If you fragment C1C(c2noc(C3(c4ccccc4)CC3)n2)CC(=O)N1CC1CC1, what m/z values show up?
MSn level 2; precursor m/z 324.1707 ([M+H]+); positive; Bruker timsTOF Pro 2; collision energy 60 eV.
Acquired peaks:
Tall (over 30%): 91.0547 [C7H7+] / 115.0549 [C9H7+] / 117.0708 [C9H9+] | Short (up to 5%): 84.0450 [C4H6NO+] / 103.0554 [C8H7+]
